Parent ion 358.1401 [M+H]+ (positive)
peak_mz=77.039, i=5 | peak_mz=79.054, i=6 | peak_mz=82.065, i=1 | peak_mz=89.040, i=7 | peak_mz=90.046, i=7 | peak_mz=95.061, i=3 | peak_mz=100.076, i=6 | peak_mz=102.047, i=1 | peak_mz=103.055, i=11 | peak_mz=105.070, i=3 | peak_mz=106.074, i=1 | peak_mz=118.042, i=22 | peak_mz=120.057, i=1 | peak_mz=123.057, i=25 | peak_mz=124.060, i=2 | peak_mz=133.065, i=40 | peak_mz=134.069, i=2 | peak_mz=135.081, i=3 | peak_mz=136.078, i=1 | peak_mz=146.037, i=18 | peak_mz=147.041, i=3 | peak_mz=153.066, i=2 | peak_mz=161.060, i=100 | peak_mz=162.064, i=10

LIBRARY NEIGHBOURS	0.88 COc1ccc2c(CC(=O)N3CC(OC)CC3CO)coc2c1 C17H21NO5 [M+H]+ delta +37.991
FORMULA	C18H19N3O5
FRAGMENTS	161.060 C10H9O2+; 146.037 C7H4N3O+; 133.065 C9H9O+; 123.057 C6H7N2O+; 118.042 C6H4N3+
DIAGNOSTIC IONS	77.039 = phenyl
RDBE	11
SMILES	COc1ccc2c(CC(=O)NC3(c4ncon4)CCOCC3)coc2c1
INSTRUMENT	Bruker timsTOF Pro 2
COLLISION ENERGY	60 eV
CCS	177.9
